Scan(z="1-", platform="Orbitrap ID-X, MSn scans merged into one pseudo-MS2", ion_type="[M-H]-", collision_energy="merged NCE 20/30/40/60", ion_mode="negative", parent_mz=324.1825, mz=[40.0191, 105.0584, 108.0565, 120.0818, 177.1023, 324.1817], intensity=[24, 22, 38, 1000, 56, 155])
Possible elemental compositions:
C10H27N7O3S (+0.5 ppm), C14H28FNO6 (-0.9 ppm), C18H23N5O (-1.5 ppm), C15H32FNOS2 (-3.6 ppm); 9 CHNOPSFCl formulas within 5 ppm
Neutral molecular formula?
C18H23N5O
Looking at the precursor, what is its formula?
C18H22N5O-
Which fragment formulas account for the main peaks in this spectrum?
177.1023 C10H13N2O-; 120.0818 C8H10N-; 108.0565 C5H6N3-
SMILES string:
Cc1cc(C)cc(NC(=O)N(C)C2CN(c3ccc(C)nn3)C2)c1
